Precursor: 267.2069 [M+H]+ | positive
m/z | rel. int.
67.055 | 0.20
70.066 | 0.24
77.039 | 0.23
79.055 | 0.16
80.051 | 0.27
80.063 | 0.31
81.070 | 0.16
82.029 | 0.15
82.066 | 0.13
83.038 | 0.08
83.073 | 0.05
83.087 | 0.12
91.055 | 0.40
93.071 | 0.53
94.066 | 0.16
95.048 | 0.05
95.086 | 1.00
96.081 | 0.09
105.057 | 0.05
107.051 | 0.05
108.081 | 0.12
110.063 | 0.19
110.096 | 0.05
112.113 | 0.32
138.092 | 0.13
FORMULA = C15H26N2O2
FRAGMENTS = 112.113 C7H14N+, 95.086 C7H11+, 93.071 C7H9+, 91.055 C7H7+, 80.063 C6H8+, 80.051 C5H6N+, 77.039 C6H5+, 70.066 C4H8N+
SMILES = C1CN(C(=O)NCC2=CCCCC2)CC(C)(C)C1O
NAME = N-[(cyclohex-1-en-1-yl)methyl]-4-hydroxy-3,3-dimethylpiperidine-1-carboxamide
INSTRUMENT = Bruker timsTOF Pro 2
COLLISION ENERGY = 60 eV
CCS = 166.6
